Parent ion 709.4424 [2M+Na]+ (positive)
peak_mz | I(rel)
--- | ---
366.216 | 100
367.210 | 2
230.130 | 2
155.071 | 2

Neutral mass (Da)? 343.2260. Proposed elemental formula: C20H29N3O2. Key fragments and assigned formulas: 366.216 C20H29N3NaO2+. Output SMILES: COc1cccc(N2CCC(CNC(=O)NC(C3CC3)C3CC3)C2)c1. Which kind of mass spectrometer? Bruker timsTOF Pro 2. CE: 40 eV. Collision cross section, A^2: 254.1.
